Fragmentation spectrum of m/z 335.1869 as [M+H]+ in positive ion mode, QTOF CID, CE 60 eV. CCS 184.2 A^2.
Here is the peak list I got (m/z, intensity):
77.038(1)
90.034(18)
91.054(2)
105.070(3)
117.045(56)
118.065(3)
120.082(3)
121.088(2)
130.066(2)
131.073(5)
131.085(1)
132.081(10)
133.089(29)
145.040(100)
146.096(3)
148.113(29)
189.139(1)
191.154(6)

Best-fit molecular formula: C20H22N4O
Structure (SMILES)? Cc1cccc(N2CCN(C(=O)c3c[nH]c4ncccc34)CC2)c1C
